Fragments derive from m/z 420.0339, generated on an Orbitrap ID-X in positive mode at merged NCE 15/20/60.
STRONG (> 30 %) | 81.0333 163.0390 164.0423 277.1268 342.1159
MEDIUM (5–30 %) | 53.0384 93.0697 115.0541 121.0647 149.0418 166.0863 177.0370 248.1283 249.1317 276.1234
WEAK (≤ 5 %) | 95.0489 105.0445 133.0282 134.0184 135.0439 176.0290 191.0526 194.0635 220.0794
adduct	[M+H]+
formula	C16H18ClNO6S2
smiles	COc1ccc(S(=O)(=O)N2CCC(S(=O)(=O)Cc3ccco3)C2)cc1Cl
name	1-((3-chloro-4-methoxyphenyl)sulfonyl)-3-((furan-2-ylmethyl)sulfonyl)pyrrolidine
